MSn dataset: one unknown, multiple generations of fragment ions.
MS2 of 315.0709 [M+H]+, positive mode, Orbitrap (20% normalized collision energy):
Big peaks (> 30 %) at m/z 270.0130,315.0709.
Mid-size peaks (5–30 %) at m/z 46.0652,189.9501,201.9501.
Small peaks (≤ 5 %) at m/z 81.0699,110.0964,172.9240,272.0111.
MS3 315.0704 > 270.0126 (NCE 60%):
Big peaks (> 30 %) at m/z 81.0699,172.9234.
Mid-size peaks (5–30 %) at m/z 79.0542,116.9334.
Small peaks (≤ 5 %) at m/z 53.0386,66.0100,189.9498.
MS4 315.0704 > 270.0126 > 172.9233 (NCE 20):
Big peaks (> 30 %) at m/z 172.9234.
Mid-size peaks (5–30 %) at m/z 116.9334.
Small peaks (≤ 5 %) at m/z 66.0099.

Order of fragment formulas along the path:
C13H20BrN2O2+ -(C2H7N)-> C11H13BrNO2+ -(C6H11N)-> C5H2BrO2+
- Candidate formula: C13H19BrN2O2
- Resolved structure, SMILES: CN(C)C1(CNC(=O)c2ccc(Br)o2)CCCC1
